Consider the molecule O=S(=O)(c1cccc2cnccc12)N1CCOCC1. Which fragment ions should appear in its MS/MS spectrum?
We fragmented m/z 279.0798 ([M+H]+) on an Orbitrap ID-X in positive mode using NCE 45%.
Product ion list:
major	129.057; 130.065; 146.060
moderate	86.060; 105.057; 145.052; 194.027
minor	132.044; 279.081
